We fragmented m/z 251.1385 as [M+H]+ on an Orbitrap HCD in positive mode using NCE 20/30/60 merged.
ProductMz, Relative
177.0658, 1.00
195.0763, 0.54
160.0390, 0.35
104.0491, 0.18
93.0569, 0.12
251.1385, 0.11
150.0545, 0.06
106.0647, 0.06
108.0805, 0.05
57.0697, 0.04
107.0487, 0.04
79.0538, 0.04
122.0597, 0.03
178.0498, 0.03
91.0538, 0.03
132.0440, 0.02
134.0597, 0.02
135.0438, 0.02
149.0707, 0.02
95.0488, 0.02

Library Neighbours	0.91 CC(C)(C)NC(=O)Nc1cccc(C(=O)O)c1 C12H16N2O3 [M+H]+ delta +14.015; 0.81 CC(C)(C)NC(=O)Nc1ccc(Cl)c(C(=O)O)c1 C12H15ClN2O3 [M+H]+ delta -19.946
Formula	C13H18N2O3
Fragments	195.0763 C9H11N2O3+, 177.0658 C9H9N2O2+, 160.0390 C9H6NO2+, 150.0545 C8H8NO2+, 108.0805 C7H10N+, 106.0647 C7H8N+, 104.0491 C7H6N+, 93.0569 C6H7N+
Groups	carboxylic acid, urea, benzene ring
Smiles	Cc1ccc(C(=O)O)cc1NC(=O)NC(C)(C)C
